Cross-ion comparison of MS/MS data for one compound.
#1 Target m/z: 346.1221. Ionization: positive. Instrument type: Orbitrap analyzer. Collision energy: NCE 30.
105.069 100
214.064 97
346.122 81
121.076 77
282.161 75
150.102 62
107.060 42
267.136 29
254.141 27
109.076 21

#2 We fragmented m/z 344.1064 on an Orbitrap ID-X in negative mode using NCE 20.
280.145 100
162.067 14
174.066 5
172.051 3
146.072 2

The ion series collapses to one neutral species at 345.1148 from 346.1221 as [M+H]+, 345.1137 from 344.1064 as [M-H]-.
Molecular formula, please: C17H19N3O3S. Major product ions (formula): from the [M+H]+ precursor, 267.136 C16H17N3O+, 214.064 C8H12N3O2S+, 150.102 C8H12N3+, 121.076 C7H9N2+, 105.069 C8H9+. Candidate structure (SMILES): CC(C(=O)Nc1ccc2c(c1)N(C)S(=O)(=O)N2C)c1ccccc1.
